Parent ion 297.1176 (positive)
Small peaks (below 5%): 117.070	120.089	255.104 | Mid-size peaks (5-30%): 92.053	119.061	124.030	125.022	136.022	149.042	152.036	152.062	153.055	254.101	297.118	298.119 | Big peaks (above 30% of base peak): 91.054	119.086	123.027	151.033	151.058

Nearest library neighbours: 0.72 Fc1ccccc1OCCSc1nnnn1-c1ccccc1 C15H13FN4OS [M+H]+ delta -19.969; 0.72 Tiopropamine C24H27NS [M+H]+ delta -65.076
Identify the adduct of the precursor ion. [M+H]+
Formula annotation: C16H16N4S
Can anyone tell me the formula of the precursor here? C16H17N4S+
Identify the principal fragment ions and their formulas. 151.058 C9H11S+, 149.042 C9H9S+, 119.086 C9H11+, 117.070 C9H9+, 91.054 C7H7+
What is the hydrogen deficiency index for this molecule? 11
SMILES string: C(CCc1ccccc1)Sc1nnnn1-c1ccccc1
Which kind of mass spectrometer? Bruker timsTOF Pro 2
Collision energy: 20 eV
CCS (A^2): 164.4
